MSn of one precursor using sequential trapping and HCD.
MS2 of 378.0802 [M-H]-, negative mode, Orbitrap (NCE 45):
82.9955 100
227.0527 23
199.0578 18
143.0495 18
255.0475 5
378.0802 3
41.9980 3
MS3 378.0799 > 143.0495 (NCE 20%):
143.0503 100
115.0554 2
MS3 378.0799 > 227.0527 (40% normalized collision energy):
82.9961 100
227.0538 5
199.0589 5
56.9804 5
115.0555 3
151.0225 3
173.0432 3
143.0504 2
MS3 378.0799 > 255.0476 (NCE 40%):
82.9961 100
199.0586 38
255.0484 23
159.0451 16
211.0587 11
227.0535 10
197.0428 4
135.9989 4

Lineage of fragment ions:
C21H16NO4S- -(C11H9NO3S)-> C10H7O-
C21H16NO4S- -(C7H5NO3)-> C14H11OS-
C21H16NO4S- -(C6H5NO2)-> C15H11O2S-
1. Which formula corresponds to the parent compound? C21H17NO4S
2. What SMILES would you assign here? Cc1ccc(C(O)=C2C(=O)C(=O)N(Cc3ccco3)C2c2cccs2)cc1
